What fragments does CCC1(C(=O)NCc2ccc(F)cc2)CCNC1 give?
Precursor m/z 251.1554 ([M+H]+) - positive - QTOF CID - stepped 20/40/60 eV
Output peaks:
intense, > 30 % | 251.156, 98.098, 126.092, 109.046
faint, ≤ 5 % | 222.129, 233.146, 68.051, 83.030
Ion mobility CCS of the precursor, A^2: 162.9
